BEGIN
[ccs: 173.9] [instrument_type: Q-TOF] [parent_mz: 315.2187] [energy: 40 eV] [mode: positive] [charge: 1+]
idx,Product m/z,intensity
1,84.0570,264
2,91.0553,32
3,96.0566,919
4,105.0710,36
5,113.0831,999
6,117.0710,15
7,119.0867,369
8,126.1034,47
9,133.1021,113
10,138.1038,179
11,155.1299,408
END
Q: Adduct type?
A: [M+H]+
Q: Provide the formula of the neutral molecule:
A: C18H26N4O
Q: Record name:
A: 3-(4-ethylphenyl)-N-{2-[4-(propan-2-yl)-4H-1,2,4-triazol-3-yl]ethyl}propanamide
Q: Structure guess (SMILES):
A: c1(CCNC(=O)CCc2ccc(CC)cc2)nncn1C(C)C
